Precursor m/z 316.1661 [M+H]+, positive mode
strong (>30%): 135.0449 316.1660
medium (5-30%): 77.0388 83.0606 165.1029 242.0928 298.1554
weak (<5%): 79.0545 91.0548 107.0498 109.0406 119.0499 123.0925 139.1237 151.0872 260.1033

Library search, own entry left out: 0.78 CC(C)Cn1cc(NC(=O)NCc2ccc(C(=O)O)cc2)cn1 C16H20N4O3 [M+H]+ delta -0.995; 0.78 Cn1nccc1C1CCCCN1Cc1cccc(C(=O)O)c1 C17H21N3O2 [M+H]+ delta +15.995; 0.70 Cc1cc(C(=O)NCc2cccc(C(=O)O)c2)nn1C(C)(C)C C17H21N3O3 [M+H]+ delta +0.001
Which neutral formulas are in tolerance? C17H21N3O3 (+1.7 ppm), C14H25ClF3NO (+3.6 ppm), C15H18FN7 (-6.2 ppm); 34 CHNOPSFCl formulas within 10 ppm
Which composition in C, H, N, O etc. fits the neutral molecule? C17H21N3O3
Assign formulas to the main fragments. 298.1554 C17H20N3O2+, 260.1033 C13H14N3O3+, 242.0928 C13H12N3O2+, 165.1029 C9H13N2O+, 135.0449 C8H7O2+, 107.0498 C7H7O+, 83.0606 C4H7N2+, 77.0388 C6H5+
Inferred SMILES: CC(C)(C)c1cc(C(=O)NCc2cccc(C(=O)O)c2)n(C)n1
Which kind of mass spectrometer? Bruker timsTOF Pro 2
Energy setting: stepped 20/40/60 eV
CCS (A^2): 183.1
